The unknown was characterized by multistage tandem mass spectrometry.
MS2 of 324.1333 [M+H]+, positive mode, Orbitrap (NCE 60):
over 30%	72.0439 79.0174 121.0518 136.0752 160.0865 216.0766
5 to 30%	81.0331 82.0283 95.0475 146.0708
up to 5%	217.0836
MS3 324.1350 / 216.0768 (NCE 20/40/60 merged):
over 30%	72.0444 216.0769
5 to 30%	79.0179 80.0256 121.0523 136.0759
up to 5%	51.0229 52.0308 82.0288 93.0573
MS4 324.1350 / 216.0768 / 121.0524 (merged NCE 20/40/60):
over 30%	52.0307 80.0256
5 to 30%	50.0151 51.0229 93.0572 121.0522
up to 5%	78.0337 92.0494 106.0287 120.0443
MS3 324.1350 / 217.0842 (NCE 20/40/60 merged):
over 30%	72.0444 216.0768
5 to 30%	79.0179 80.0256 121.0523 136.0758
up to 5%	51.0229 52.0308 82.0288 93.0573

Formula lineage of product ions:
C18H18N3O3+, minus C7H8O gives C11H10N3O2+
C18H18N3O3+, minus C7H7O gives C11H11N3O2+
{"formula": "C18H17N3O3", "smiles": "n1c(-c2ccc(COc3ccccc3C)o2)oc(N(C)C)c1C#N"}
